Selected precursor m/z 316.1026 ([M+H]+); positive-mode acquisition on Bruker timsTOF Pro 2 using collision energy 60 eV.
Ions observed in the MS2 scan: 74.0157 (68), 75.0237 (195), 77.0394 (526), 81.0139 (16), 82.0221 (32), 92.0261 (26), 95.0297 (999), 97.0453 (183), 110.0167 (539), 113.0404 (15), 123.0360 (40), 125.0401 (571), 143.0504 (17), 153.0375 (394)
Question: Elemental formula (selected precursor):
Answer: C14H19FNO4S+
Question: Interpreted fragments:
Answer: 125.0401 C7H6FO+, 110.0167 C6H3FO+, 97.0453 C6H6F+, 95.0297 C6H4F+, 82.0221 C5H3F+
Question: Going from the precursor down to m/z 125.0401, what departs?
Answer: C7H13NO3S
Question: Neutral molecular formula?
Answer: C14H18FNO4S
Question: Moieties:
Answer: amide; methoxy; benzene ring; aryl fluoride
Question: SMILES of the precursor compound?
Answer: CN(CC1CCS(=O)(=O)C1)C(=O)c1ccc(F)c(OC)c1
